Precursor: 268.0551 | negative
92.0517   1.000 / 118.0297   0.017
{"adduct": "[M-H]-", "formula": "C14H11N3OS", "precursor_ion": "C14H10N3OS-", "fragments": "92.0517 C6H6N-", "name": "N-(1,2-benzothiazol-5-yl)-2-(pyridin-4-yl)acetamide", "smiles": "O=C(Cc1ccncc1)Nc1ccc2sncc2c1", "instrument": "Bruker timsTOF Pro 2", "collision_energy": "60 eV", "ccs": "163.7"}
